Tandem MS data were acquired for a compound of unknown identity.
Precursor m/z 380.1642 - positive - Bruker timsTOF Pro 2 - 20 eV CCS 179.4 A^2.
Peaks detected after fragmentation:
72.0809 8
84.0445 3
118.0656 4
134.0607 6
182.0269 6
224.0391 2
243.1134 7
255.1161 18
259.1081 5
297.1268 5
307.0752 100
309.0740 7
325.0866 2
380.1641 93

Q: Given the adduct [M+H]+, what is the neutral mass? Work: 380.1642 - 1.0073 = 379.1569 Da.
Formula: C18H25N3O4S, +0.9 ppm, RDBE 8 (one of 87 candidates at 10 ppm).
Explaining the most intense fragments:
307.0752 C14H15N2O4S+, loss of diethylamine (C4H11N)
255.1161 C12H19N2O2S+, loss of C6H7NO2
243.1134 C14H15N2O2+, loss of C4H11NO2S
134.0607 C8H8NO+, loss of C10H18N2O3S
72.0809 C4H10N+, loss of C14H16N2O4S
Fragment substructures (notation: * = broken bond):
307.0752 *S(=O)(=O)c1ccc2c(c1)CCN2C(=O)CC1CCC(=O)N1
255.1161 *N1CCc2cc(S(=O)(=O)N(CC)CC)ccc21
243.1134 *c1ccc2c(c1)CCN2C(=O)CC1CCC(=O)N1
72.0809 *N(CC)CC
Hence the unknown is CCN(CC)S(=O)(=O)c1ccc2c(c1)CCN2C(=O)CC1CCC(=O)N1, corresponding to C18H25N3O4S.
